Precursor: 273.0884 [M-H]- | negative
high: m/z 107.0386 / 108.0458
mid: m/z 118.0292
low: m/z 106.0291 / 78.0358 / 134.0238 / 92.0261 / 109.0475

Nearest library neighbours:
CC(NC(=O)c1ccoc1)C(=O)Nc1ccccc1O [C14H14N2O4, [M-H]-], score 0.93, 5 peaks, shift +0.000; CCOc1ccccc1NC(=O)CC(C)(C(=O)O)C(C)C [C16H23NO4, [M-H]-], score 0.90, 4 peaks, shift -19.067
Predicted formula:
C14H14N2O4
Give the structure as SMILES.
O=C(CCNC(=O)c1ccoc1)Nc1ccc(O)cc1
MS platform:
Bruker timsTOF Pro 2
Which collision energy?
60 eV
Collision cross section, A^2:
162.9
